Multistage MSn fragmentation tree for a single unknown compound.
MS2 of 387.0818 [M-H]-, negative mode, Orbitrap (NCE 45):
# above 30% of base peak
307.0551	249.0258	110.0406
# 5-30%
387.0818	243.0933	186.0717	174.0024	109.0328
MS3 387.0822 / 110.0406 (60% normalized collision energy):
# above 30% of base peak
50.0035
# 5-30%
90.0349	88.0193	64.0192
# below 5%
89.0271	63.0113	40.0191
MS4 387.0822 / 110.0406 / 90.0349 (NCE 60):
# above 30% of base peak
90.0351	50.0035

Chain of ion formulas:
C19H16FN2O4S-, minus C13H11NO4S gives C6H5FN-, minus FH gives C6H4N-
1. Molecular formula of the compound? C19H17FN2O4S
2. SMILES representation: N(C)(Cc1ccco1)C(=O)c1cccc(S(=O)(=O)Nc2ccccc2F)c1
